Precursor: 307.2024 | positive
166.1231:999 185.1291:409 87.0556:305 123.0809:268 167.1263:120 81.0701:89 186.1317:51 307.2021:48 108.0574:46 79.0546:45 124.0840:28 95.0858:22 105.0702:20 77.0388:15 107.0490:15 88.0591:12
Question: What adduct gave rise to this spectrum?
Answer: [M+H]+
Question: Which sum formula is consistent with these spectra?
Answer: C17H26N2O3
Question: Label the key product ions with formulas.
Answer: 185.1291 C9H17N2O2+; 166.1231 C10H16NO+; 123.0809 C8H11O+; 87.0556 C3H7N2O+; 81.0701 C6H9+
Question: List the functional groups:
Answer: alcohol, urea, benzene ring
Question: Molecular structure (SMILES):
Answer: Cc1cc(C)cc(OCCNC(=O)NC2CCC(O)CC2)c1
Question: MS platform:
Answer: Bruker timsTOF Pro 2
Question: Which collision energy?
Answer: 20/40/60 eV combined
Question: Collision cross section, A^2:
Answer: 185.9
